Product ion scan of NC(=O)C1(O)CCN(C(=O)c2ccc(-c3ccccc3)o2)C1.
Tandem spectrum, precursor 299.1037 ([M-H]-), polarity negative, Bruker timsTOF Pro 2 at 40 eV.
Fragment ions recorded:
mass = 143.0498; 110.0240; 254.0863; 155.0494; 212.0707; 82.0306; 169.0305; 91.0295; 93.0464; 198.0561; 210.0896; 111.0553
norm. int. = 1000; 356; 349; 270; 246; 222; 157; 156; 128; 120; 97; 81
CCS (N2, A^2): 175.8
